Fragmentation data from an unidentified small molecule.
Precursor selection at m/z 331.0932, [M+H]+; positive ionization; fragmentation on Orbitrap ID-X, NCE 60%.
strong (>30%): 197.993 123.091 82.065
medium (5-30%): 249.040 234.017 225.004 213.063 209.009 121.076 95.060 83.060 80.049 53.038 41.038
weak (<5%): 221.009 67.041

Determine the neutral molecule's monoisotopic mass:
330.0859
Deduce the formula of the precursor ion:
C14H15ClF3N4+
What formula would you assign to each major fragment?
234.017 C9H6ClF3N2+; 197.993 C9H3ClF2N+; 123.091 C7H11N2+; 95.060 C5H7N2+; 83.060 C4H7N2+
Fragment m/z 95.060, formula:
C5H7N2+
Which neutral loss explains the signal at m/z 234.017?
C5H9N2
Give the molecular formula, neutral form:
C14H14ClF3N4
Total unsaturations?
8
functional_groups:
aniline nitrogen; pyridine; imidazole; trifluoromethyl; aryl chloride
Propose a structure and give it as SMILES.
Cc1nccn1CC1CN(c2ncc(C(F)(F)F)cc2Cl)C1
